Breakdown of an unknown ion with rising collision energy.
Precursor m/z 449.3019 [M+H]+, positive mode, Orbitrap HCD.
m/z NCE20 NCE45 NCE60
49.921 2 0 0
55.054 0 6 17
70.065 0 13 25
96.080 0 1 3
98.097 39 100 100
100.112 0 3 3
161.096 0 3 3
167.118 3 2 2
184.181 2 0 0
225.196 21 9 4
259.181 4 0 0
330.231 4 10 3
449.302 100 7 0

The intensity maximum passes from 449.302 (C26H37N6O+) at low energy to 98.097 (C6H12N+) at high energy.
1. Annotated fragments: 330.231 C18H28N5O+, 98.097 C6H12N+, 70.065 C4H8N+, 55.054 C4H7+
2. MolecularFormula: C26H36N6O
3. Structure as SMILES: CN1CCC(N2CCN(C(=O)c3ccnc(N4CCNC(c5ccccc5)C4)c3)CC2)CC1
4. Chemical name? 1-{4-[4-(1-METHYLPIPERIDIN-4-YL)PIPERAZINE-1-CARBONYL]PYRIDIN-2-YL}-3-PHENYLPIPERAZINE
